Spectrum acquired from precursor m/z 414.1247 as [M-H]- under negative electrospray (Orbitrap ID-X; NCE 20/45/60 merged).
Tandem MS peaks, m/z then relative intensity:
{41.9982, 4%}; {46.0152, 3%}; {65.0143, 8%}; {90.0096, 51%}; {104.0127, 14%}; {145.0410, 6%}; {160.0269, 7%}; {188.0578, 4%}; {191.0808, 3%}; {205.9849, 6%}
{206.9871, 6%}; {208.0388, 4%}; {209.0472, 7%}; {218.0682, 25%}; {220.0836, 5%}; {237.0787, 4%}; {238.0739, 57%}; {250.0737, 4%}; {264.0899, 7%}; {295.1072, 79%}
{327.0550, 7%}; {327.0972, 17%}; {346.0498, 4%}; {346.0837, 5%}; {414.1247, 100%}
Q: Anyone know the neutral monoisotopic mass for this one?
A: 415.1314
Q: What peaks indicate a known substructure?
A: 41.9982 = cyanate
Q: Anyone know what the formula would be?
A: C19H21N5O4S
Q: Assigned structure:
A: N#Cc1c(N2CCOCC2)n[nH]c1NC(=O)c1ccc(S(=O)(=O)CC2CC2)cc1
